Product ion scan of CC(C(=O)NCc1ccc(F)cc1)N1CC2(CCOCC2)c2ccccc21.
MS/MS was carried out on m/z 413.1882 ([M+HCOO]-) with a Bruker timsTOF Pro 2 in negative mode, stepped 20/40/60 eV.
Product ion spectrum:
m/e: 158.097; 170.098; 178.067; 188.108; 367.183
abundance: 0.03; 0.02; 0.06; 0.13; 1.00
